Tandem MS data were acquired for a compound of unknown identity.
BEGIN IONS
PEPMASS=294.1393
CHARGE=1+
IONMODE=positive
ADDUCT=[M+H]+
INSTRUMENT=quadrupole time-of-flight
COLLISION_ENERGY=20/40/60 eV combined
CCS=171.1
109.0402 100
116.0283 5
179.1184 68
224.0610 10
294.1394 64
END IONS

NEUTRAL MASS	293.1310
PRECURSOR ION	C13H20N5OS+
FRAGMENTS	224.0610 C8H10N5OS+, 179.1184 C10H15N2O+, 109.0402 C5H5N2O+
FORMULA	C13H19N5OS
RDBE	7
GROUPS	amide, pyrazole
SMILES	CCC(CC)n1nc(C(=O)Nc2nnc(C)s2)cc1C
